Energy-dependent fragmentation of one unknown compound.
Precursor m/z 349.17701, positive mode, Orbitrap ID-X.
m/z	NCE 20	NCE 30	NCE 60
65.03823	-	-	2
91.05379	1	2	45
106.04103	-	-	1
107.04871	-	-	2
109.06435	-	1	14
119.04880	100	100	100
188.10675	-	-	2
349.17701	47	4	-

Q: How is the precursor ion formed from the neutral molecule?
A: [M+H]+
Q: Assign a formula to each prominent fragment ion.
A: 119.04880 C8H7O+; 91.05379 C7H7+
Q: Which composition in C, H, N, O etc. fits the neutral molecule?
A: C19H20N6O
Q: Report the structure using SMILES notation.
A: Cc1ccccc1C(=O)N1CCN(c2cc(-n3cccn3)ncn2)CC1
